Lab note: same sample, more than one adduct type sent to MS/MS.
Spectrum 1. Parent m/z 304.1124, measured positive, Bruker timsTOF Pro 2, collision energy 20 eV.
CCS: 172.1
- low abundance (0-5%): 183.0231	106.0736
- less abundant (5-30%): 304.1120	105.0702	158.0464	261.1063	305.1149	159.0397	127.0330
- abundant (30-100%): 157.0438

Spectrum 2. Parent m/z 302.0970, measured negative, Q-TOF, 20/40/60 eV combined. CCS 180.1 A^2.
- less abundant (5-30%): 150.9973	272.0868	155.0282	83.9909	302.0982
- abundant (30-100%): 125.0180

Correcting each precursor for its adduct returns 303.1051 from 304.1124 as [M+H]+, 303.1043 from 302.0970 as [M-H]-.
Formula: C15H17N3O2S
Fragments: from the [M+H]+ precursor, 157.0438 C6H9N2OS+; 127.0330 C5H7N2S+; 105.0702 C8H9+
Smiles: Cc1cccc(CNC(=O)Nc2nc3c(s2)COCC3)c1
Name: 1-[(3-methylphenyl)methyl]-3-{4H,6H,7H-pyrano[4,3-d][1,3]thiazol-2-yl}urea
